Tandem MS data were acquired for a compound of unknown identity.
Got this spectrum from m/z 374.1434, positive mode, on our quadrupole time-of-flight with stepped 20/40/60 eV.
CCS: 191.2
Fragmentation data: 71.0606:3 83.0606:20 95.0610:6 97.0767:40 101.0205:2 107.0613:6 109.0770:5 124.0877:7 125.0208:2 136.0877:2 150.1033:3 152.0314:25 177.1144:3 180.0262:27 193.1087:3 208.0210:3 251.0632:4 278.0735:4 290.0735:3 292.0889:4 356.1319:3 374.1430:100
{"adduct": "[M+H]+", "neutral_mass": "373.1350", "precursor_ion": "C18H18F2N5O2+", "fragments": "292.0889 C14H12F2N3O2+, 180.0262 C9H4F2NO+, 152.0314 C8H4F2N+, 97.0767 C5H9N2+, 83.0606 C4H7N2+", "formula": "C18H17F2N5O2", "rdbe": "12", "groups": "amide, secondary amine, benzene ring, piperazine, imidazole, aryl fluoride", "smiles": "n1(C)ccnc1C1CNCCN1C(=O)c1cc(-c2cc(F)ccc2F)no1", "name": "1-[3-(2,5-difluorophenyl)-1,2-oxazole-5-carbonyl]-2-(1-methyl-1H-imidazol-2-yl)piperazine"}
